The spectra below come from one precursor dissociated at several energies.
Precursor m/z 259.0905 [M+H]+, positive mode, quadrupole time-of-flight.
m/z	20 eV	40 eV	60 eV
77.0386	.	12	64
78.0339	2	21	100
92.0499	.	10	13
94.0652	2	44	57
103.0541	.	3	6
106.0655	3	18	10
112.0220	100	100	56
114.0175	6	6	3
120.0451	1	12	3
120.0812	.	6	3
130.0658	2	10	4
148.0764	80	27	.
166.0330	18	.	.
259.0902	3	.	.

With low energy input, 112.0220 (C5H6NS+) is the prominent product ion; with high energy input, 78.0339 (C5H4N+) is.
- Propose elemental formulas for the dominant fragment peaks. 166.0330 C8H8NOS+; 148.0764 C9H10NO+; 130.0658 C9H8N+; 120.0451 C7H6NO+; 112.0220 C5H6NS+; 106.0655 C7H8N+; 94.0652 C6H8N+; 92.0499 C6H6N+
- Empirical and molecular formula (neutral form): C14H14N2OS
- Annotation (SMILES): O=C(CCSc1ccccn1)Nc1ccccc1
- What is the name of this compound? N-phenyl-3-(pyridin-2-ylsulfanyl)propanamide
